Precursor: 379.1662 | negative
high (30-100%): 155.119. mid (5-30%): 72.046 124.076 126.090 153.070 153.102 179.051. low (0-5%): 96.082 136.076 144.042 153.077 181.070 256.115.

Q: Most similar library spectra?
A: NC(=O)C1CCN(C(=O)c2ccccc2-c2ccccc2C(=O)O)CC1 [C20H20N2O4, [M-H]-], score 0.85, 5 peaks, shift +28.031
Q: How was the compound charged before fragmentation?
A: [M-H]-
Q: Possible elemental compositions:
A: C22H24N2O4 (-0.3 ppm), C10H24F4N8OS (+1.3 ppm), C19H34Cl2OS (+7.2 ppm), C11H24N8O7 (-8.7 ppm); 82 CHNOPSFCl formulas within 10 ppm
Q: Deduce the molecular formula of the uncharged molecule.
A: C22H24N2O4
Q: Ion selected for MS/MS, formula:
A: C22H23N2O4-
Q: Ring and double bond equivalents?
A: 12
Q: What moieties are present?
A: carboxylic acid, amide, benzene ring, piperidine
Q: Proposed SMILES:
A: CNC(=O)CC1CCN(C(=O)c2ccccc2-c2ccccc2C(=O)O)CC1
Q: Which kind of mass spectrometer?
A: Bruker timsTOF Pro 2
Q: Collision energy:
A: 60 eV
Q: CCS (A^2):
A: 186.5
